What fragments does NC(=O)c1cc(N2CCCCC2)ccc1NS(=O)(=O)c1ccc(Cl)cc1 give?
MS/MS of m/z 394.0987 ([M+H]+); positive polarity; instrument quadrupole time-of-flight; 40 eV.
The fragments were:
| m/z | rel. int. | ion |
|---|---|---|
| 145.076 | 6 | C9H9N2+ |
| 173.108 | 25 | C11H13N2+ |
| 174.081 | 8 |  |
| 174.116 | 47 | C11H14N2+ |
| 184.100 | 12 |  |
| 185.108 | 9 | C12H13N2+ |
| 201.103 | 14 | C12H13N2O+ |
| 202.111 | 100 |  |
| 349.042 | 11 | C16H14ClN2O3S+ |
| 377.073 | 85 | C18H18ClN2O3S+ |
